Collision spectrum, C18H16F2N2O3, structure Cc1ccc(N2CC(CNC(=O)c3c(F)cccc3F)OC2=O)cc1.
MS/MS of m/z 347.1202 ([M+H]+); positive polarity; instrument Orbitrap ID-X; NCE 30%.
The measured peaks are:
mz & rel_int & Ion \\
82.028 & 0.02 & C4H4NO+ \\
120.080 & 0.16 & C8H10N+ \\
131.073 & 0.04 & C9H9N+ \\
141.014 & 1.00 & C7H3F2O+ \\
146.096 & 0.92 & C10H12N+ \\
158.041 & 0.07 & C7H6F2NO+ \\
184.057 & 0.02 & C9H8F2NO+ \\
190.086 & 0.02 & C11H12NO2+ \\
196.056 & 0.12 & C10H8F2NO+ \\
208.097 & 0.04 &  \\
